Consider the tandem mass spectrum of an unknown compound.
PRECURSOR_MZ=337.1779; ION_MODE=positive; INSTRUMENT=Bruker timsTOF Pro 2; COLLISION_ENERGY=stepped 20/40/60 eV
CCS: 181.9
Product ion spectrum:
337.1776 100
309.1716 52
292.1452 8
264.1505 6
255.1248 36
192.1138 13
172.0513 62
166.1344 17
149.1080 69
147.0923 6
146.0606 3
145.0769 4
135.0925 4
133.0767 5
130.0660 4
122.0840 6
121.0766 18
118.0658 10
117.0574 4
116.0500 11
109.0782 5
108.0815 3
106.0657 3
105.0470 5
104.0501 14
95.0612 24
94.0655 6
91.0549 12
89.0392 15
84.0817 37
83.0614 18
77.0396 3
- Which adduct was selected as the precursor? [M+H]+
- What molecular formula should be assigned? C18H20N6O
- Translate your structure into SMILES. Cn1nccc1C1CCCCN1C(=O)c1nn[nH]c1-c1ccccc1
